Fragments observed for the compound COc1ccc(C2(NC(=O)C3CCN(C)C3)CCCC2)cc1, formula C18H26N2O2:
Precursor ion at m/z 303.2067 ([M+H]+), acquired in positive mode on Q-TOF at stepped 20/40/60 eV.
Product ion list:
mz 77.0388 intens 3 "C6H5+"
mz 82.0654 intens 3 "C5H8N+"
mz 84.0812 intens 15 "C5H10N+"
mz 91.0544 intens 7 "C7H7+"
mz 112.0763 intens 21 "C6H10NO+"
mz 121.0654 intens 100 "C8H9O+"
mz 129.1030 intens 69 "C6H13N2O+"
mz 134.0734 intens 4 "C9H10O+"
mz 175.1124 intens 93 "C12H15O+"
mz 303.2073 intens 62 "C18H27N2O2+"
